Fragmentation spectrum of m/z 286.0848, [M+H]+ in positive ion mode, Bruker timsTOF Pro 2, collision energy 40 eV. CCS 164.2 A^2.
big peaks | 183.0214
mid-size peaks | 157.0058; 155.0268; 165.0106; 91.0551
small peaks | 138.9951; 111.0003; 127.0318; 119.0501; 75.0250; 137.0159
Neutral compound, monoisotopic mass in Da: 285.0768
Formula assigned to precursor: C13H17ClNO4+
Propose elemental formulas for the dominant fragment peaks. 183.0214 C9H8ClO2+, 165.0106 C9H6ClO+, 157.0058 C7H6ClO2+, 155.0268 C8H8ClO+, 138.9951 C7H4ClO+, 127.0318 C7H8Cl+, 111.0003 C6H4Cl+, 91.0551 C7H7+
Composition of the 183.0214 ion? C9H8ClO2+
Loss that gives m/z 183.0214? C4H9NO2
Which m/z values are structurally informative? 91.0551 = benzyl/tropylium
State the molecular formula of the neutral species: C13H16ClNO4
RDB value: 6
Detected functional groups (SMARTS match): carboxylic acid; tertiary amine; benzene ring; aryl chloride
Assigned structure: CC(C(=O)O)N(C)Cc1cc(Cl)c2c(c1)OCCO2
